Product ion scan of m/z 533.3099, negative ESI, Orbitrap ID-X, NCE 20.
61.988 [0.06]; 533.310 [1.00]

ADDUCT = [M-H]-
CANDIDATE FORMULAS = C27H40F6N4 (+2.7 ppm), C30H46O8 (-3.9 ppm), C21H48FN4O8P (-4.1 ppm), C26H43ClN8O2 (-4.8 ppm); 92 CHNOPSFCl formulas within 5 ppm
FORMULA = C30H46O8
